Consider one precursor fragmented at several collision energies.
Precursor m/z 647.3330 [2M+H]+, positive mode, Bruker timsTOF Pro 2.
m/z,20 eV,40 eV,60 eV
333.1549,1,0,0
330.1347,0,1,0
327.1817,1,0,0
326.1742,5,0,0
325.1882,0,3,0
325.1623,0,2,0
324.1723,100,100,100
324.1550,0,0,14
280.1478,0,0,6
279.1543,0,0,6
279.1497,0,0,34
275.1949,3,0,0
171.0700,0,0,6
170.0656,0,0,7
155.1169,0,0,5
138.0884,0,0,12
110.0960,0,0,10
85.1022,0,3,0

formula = C19H21N3O2
smiles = NC(=O)C12CCCC1CN(C(=O)Cc1cccc3ncccc13)C2
